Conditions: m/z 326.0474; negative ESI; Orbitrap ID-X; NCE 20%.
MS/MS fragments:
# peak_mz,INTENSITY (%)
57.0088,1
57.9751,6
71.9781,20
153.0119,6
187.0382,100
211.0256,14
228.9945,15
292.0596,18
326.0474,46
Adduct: [M-H]-
Neutral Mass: 327.0557
Fragments: 228.9945 C7H6ClN4OS-, 71.9781 CN2S-, 57.9751 CNS-
Formula: C12H14ClN5O2S
Rdbe: 8
Smiles: Cc1c(Cl)c(C(=O)NNC(=S)NCc2ccco2)nn1C
